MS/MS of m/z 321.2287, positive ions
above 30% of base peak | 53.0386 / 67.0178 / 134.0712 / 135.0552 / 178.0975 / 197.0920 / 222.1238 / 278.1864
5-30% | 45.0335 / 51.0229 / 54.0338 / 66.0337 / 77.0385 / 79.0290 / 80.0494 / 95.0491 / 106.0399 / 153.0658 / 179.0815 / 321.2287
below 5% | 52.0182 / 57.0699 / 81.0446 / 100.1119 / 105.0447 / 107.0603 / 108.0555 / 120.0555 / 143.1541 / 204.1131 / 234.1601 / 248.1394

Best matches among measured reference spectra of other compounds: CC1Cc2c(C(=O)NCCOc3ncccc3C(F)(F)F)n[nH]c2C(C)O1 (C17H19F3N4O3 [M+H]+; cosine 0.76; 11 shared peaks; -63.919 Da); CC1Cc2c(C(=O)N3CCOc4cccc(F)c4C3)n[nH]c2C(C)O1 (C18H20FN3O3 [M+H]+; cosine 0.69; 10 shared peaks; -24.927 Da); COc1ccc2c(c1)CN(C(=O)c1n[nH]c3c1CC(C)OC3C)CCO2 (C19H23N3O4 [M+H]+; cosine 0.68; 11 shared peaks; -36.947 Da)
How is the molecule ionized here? [M+H]+
Candidate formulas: C17H28N4O2 (+0.6 ppm), C14H29FN4O3 (-3.0 ppm), C15H33N2O3P (-4.5 ppm), C16H32O6 (+4.8 ppm); 7 CHNOPSFCl formulas within 5 ppm
Proposed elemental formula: C17H28N4O2
Formula, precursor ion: C17H29N4O2+
Structure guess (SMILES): CC(C)CN1CCN(C(=O)c2n[nH]c3c2CC(C)OC3C)CC1
Instrument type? Orbitrap ID-X, MSn scans merged into one pseudo-MS2
Collision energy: merged NCE 20/40/45/60
